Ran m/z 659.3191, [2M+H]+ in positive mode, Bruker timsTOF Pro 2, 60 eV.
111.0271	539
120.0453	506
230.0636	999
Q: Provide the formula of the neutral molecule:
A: C18H23N3OS
Q: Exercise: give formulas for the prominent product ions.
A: 230.0636 C13H12NOS+; 120.0453 C7H6NO+; 111.0271 C6H7S+
Q: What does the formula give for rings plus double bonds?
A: 9
Q: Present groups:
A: amide, tertiary amine, aniline nitrogen, benzene ring, piperazine, thiophene
Q: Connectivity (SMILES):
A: c1cc(C(=O)N2CCN(C)CC2)ccc1NCc1ccc(C)s1
